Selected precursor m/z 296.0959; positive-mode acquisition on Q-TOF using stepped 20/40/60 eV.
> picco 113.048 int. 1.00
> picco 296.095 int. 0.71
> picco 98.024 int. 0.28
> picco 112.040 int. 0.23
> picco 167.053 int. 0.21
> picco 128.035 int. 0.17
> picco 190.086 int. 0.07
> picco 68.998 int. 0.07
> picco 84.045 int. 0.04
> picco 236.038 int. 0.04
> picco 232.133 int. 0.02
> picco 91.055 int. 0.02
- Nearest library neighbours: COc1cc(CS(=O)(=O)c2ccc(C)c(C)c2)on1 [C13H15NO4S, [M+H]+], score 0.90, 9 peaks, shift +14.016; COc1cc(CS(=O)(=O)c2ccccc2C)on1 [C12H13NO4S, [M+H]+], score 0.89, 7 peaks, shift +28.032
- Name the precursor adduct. [M+H]+
- Candidate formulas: C14H15ClFN3O (-0.5 ppm), C14H17NO4S (+2.7 ppm), C9H18ClN5O2S (+5.6 ppm), C11H21NO4S2 (-8.7 ppm); 35 CHNOPSFCl formulas within 10 ppm
- What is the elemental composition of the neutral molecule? C14H17NO4S
- Precursor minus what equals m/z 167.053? C5H7NO3
- Anything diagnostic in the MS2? 91.055 = benzyl/tropylium
- Output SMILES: COc1cc(CS(=O)(=O)c2ccc(C(C)C)cc2)on1
